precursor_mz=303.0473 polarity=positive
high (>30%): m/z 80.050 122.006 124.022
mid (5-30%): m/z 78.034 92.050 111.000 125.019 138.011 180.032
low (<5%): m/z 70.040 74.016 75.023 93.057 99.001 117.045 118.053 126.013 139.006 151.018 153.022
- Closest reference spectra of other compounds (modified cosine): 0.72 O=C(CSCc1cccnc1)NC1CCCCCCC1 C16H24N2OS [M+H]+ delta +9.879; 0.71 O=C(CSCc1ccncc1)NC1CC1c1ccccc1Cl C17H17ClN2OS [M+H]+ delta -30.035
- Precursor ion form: [M+H]+
- Possible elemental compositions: C9H14ClF2N2O3P (+0.5 ppm), C17H4F2N4 (-1.3 ppm), C14H11ClN4S (+2.4 ppm); 71 CHNOPSFCl formulas within 10 ppm
- what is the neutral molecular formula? C14H11ClN4S
- Any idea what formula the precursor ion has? C14H12ClN4S+
- Main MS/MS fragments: 180.032 C8H7ClN3+, 124.022 C6H6NS+, 122.006 C6H4NS+, 111.000 C6H4Cl+, 80.050 C5H6N+
- What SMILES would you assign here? Clc1cccc(-n2cnnc2SCc2ccccn2)c1
- Instrument: Bruker timsTOF Pro 2
- Collision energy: 60 eV
- CCS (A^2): 167.4
